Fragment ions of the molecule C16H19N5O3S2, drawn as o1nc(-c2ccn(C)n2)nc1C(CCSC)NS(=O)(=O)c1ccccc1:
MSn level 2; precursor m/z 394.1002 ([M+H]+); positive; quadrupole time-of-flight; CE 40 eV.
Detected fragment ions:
- s (> 30 %): 123.0670
- m (5–30 %): 77.0392; 96.0559; 108.0561; 141.0009; 151.0617; 164.0934; 192.0885
- w (≤ 5 %): 81.0453; 135.0671; 179.0799; 196.0428
CCS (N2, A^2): 189.3
